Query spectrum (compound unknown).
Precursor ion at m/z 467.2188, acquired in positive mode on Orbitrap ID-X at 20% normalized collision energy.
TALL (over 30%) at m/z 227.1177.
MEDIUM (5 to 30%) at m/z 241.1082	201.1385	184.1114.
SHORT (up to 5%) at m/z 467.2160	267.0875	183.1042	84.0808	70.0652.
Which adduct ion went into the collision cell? [M+H]+. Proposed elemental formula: C27H26N6O2. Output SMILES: O=C(Nc1cccc(Cn2nc3ccccn3c2=O)c1)N1CCCC(c2cc3ccccc3[nH]2)C1.
